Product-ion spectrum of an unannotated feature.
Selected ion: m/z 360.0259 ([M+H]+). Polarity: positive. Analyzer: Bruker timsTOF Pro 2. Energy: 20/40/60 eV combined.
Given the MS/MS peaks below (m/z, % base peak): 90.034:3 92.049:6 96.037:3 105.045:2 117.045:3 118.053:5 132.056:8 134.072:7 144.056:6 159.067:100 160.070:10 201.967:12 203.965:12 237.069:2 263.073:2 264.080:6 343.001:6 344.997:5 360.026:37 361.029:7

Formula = C15H11BrFN5
Smiles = n1c2n(c3ccccc13)C(c1ccc(Br)cc1F)NC(N)=N2
Name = 13-(4-bromo-2-fluorophenyl)-1,8,10,12-tetraazatricyclo[7.4.0.0,2,7]trideca-2,4,6,8,10-pentaen-11-amine
